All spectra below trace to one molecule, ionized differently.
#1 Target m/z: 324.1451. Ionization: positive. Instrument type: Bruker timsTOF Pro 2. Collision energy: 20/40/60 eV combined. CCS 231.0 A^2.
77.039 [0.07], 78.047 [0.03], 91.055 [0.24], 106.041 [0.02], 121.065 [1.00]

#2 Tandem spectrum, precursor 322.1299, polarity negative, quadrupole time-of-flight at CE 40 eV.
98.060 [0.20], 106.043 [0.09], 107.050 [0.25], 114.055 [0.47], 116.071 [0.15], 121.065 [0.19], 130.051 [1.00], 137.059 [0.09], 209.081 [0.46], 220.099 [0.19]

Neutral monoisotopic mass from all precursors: 323.1378 from 324.1451 as [M+H]+, 323.1372 from 322.1299 as [M-H]-.
FORMULA	C16H21NO6
FRAGMENTS	from the [M+H]+ precursor, 121.065 C8H9O+; 91.055 C7H7+; 78.047 C6H6+; 77.039 C6H5+
SMILES	COc1cccc(COC(C)C(=O)N2CCOC(C(=O)O)C2)c1
